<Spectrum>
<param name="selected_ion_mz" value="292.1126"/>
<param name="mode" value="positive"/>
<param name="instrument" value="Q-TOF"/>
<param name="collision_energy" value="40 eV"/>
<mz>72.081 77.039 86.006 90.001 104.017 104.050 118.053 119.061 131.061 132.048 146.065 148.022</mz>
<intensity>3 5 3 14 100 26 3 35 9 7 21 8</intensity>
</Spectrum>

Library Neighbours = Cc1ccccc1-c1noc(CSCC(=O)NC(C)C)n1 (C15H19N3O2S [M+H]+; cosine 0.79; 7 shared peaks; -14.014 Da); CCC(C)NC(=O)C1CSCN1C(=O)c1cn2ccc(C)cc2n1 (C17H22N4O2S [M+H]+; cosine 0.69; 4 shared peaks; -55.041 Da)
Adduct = [M+H]+
Formula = C14H17N3O2S
Fragments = 146.065 C6H12NOS+, 131.061 C8H7N2+, 119.061 C7H7N2+, 104.017 C3H6NOS+, 90.001 C2H4NOS+
Smiles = c1cccc(-c2noc(CSCC(=O)NC(C)C)n2)c1
